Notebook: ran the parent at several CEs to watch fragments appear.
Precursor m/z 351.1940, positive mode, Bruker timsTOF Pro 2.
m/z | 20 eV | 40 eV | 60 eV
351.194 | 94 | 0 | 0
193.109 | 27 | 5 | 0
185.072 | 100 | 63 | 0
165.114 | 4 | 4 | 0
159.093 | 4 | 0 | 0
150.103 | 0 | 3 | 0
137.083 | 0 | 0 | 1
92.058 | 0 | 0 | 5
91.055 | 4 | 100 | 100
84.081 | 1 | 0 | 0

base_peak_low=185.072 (C11H9N2O+); base_peak_high=91.055 (C7H7+)
ADDUCT	[M+H]+
FORMULA	C19H22N6O
SMILES	Cc1nc(C2CCCCN2C(=O)c2cnn(Cc3ccccc3)c2)n[nH]1
